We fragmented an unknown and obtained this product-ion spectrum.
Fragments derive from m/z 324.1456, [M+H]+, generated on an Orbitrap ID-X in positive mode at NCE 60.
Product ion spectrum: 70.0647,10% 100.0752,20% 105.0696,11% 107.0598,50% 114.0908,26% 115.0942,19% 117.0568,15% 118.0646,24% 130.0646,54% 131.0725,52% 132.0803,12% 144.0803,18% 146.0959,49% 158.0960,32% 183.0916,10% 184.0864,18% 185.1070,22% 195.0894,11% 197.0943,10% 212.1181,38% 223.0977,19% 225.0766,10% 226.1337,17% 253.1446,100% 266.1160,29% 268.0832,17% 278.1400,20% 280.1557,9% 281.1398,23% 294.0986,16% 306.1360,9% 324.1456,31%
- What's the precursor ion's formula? C17H18N5O2+
- What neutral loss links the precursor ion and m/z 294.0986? C2H6
- MolecularFormula: C17H17N5O2
- Does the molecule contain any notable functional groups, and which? benzene ring, imidazole, pyrimidine
- Putative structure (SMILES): CCc1ccccc1-n1c(C)cn2c3c(=O)[nH]c(=O)n(C)c3nc12
